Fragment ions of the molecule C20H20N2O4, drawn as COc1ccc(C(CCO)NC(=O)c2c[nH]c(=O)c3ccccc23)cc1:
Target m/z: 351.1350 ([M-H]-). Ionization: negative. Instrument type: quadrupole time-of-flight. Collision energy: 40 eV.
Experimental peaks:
# m/z,rel_int,Ion
120.046,7,
143.039,5,C9H5NO-
144.046,100,C9H6NO-
197.035,2,C11H5N2O2-
291.078,8,C17H11N2O3-
